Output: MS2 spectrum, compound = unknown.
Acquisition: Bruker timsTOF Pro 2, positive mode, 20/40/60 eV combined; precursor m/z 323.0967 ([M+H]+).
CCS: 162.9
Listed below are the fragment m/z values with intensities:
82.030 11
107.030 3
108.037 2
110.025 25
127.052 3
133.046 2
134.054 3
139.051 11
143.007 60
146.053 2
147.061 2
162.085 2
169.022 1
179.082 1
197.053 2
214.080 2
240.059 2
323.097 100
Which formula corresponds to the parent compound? C16H16ClFN2O2. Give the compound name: 5-{2-[(2-chloro-6-fluorophenyl)methyl]pyrrolidine-1-carbonyl}-3-methyl-1,2-oxazole. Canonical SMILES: Cc1cc(C(=O)N2CCCC2Cc2c(F)cccc2Cl)on1.
